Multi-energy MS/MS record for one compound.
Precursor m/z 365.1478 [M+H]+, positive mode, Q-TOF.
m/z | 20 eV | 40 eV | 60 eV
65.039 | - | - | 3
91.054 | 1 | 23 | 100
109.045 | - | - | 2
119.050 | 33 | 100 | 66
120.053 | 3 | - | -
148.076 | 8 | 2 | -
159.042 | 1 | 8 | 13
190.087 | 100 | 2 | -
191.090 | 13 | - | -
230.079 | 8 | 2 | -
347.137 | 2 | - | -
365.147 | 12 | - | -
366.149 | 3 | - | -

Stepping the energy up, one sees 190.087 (C11H12NO2+) lose its lead to 91.054 (C7H7+).
fragments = 190.087 C11H12NO2+; 159.042 C8H6F3+; 119.050 C8H7O+; 91.054 C7H7+
formula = C19H19F3N2O2
smiles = Cc1cccc(C(=O)NCCC(=O)NCc2cccc(C(F)(F)F)c2)c1
name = 3-[(3-methylphenyl)formamido]-N-{[3-(trifluoromethyl)phenyl]methyl}propanamide
